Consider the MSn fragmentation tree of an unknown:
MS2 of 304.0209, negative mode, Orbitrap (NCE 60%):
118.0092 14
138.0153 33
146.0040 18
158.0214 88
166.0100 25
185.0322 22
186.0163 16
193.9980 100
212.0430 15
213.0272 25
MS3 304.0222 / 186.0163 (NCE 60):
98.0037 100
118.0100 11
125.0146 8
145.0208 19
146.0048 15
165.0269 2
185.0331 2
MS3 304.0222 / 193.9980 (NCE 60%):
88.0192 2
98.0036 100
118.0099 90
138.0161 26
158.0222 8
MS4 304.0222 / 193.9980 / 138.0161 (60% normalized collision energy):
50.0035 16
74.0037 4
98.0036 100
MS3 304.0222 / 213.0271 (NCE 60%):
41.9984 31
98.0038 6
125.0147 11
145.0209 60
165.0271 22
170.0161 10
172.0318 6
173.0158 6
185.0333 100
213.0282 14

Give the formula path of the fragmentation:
C10H6ClF3N5O-, minus C2H3ClN4 gives C8H3F3NO-
C10H6ClF3N5O-, minus C3H2N4O gives C7H4ClF3N-, minus ClFH2 gives C7H2F2N-
ADDUCT: [M-H]-
FORMULA: C10H7ClF3N5O
SMILES: O=C(Cn1cnnn1)Nc1cc(C(F)(F)F)ccc1Cl
